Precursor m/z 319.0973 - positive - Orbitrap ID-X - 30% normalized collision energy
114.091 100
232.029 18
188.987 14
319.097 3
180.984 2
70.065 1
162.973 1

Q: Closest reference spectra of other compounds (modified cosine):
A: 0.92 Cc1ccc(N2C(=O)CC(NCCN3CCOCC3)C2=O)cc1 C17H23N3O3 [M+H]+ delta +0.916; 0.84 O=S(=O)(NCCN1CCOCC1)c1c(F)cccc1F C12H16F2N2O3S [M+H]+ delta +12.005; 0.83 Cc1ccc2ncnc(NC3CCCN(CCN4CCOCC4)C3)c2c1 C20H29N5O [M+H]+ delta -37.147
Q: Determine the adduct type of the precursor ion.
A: [M+H]+
Q: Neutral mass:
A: 318.0902
Q: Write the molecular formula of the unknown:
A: C14H20Cl2N2O2
Q: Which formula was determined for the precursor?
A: C14H21Cl2N2O2+
Q: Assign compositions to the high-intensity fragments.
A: 232.029 C10H12Cl2NO+; 188.987 C8H7Cl2O+; 114.091 C6H12NO+
Q: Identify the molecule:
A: N-(3,5-dichloro-2-methoxybenzyl)-2-(morpholin-4-yl)ethanamine
Q: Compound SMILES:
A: Clc1cc(Cl)c(OC)c(CNCCN2CCOCC2)c1
